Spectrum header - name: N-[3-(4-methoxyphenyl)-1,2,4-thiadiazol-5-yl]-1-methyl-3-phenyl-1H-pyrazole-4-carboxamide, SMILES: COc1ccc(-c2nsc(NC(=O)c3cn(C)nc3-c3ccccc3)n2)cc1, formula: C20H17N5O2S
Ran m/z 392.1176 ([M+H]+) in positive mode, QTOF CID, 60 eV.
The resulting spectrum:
|Ion m/z|INTENSITY|ion|
|:-:|:-:|:-:|
|77.039|52|C6H5+|
|89.039|35|C7H5+|
|103.055|33||
|116.050|233||
|127.055|23||
|128.058|103||
|129.067|24||
|130.029|57||
|130.066|91||
|142.053|240|C9H6N2+|
|144.045|254||
|156.069|21|C10H8N2+|
|157.076|30||
|158.060|36||
|170.048|21||
|185.071|999|C11H9N2O+|
